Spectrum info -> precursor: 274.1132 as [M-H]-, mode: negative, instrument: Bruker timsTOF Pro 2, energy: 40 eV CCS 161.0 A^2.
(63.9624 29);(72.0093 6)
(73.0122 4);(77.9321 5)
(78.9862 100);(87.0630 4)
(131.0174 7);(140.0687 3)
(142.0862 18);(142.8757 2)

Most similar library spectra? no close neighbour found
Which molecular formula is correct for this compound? C12H21NO4S
Write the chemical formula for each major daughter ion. 142.0862 C7H12NO2-, 78.9862 CH3O2S-, 63.9624 O2S-
How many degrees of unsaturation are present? 3
What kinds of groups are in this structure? amide; sulfone
Name: 3,5-dimethyl-N-(3-methyl-1,1-dioxo-1lambda6-thiolan-3-yl)oxolane-2-carboxamide
Report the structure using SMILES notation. CC1CC(C)C(C(=O)NC2(C)CCS(=O)(=O)C2)O1
